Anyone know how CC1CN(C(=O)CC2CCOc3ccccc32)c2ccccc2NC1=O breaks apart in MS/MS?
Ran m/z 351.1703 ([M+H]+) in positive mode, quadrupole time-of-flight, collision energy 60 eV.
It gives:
strong (>30%): 105.070 [C8H9+] 133.065 [C9H9O+]
medium (5-30%): 77.039 [C6H5+] 79.054 [C6H7+] 94.065 [C6H8N+] 103.055 [C8H7+] 121.077 [C7H9N2+] 131.050 [C9H7O+] 159.093 [C10H11N2+]
weak (<5%): 91.055 [C7H7+] 92.050 [C6H6N+] 115.054 [C9H7+] 119.061 [C7H7N2+]
CCS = 179.7
